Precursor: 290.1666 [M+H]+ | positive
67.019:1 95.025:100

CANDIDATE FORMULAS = C16H20FN3O (+1.0 ppm), C14H25FNO2P (-4.7 ppm), C9H17F2N9 (+6.3 ppm), C11H23N5O2S (+7.2 ppm); 12 CHNOPSFCl formulas within 10 ppm
FORMULA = C16H20FN3O
SMILES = CCN(C(=O)c1ccn(C(C)C)n1)c1cccc(C)c1F
INSTRUMENT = Bruker timsTOF Pro 2
COLLISION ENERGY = 60 eV
CCS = 165.8
